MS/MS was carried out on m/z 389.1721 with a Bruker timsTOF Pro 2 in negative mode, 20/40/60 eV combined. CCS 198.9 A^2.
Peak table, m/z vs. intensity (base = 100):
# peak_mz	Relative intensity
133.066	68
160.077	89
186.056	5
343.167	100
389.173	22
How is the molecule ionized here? [M+HCOO]-. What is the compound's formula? C19H24N2O4. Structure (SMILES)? Cc1c(CNC(=O)NC2CCOC3(CCOC3)C2)oc2ccccc12.
